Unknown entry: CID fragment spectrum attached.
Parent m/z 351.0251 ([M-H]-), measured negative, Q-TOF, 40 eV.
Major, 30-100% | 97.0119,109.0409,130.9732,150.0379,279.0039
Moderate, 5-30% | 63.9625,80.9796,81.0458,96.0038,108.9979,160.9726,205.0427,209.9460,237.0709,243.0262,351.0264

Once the [M-H]- adduct is accounted for, M = 351.0251 + 1.0073 = 352.0324 Da.
Formula: C12H17ClN2O4S2, +1.6 ppm, RDBE 5 (one of 156 candidates at 10 ppm).
Subformula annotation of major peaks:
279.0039 C9H12ClN2O2S2-, loss of C3H4O2
209.9460 C5H5ClNO2S2-, loss of C7H11NO2
160.9726 C5H5O2S2-, loss of C7H11ClN2O2
130.9732 C5H4ClS-, loss of C7H12N2O4S
109.0409 C5H5N2O-, loss of C7H11ClO3S2
97.0119 C5H5S-, loss of C7H11ClN2O4S
96.0038 C5H4S-, loss of C7H12ClN2O4S
81.0458 C4H5N2-, loss of C8H11ClO4S2
63.9625 O2S-, loss of C12H16ClN2O2S
Final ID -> CCOC(=O)N1CCC(NS(=O)(=O)c2cc(C)c(Cl)s2)C1 | C12H17ClN2O4S2
